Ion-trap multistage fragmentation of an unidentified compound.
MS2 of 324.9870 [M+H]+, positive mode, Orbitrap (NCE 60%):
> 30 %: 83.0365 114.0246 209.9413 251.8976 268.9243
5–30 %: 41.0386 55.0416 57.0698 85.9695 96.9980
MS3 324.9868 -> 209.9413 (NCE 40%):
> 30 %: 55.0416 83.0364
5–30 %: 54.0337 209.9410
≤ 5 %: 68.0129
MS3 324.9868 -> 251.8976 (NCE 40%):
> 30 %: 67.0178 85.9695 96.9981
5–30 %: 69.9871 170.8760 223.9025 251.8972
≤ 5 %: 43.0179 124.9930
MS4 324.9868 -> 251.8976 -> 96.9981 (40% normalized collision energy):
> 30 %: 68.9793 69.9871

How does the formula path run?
C9H14IN2OS+ -(C4H11N)-> C5H3INOS+
Q: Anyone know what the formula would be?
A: C9H13IN2OS
Q: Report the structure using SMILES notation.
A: CCCCSc1nc(=O)c(I)c(C)[nH]1
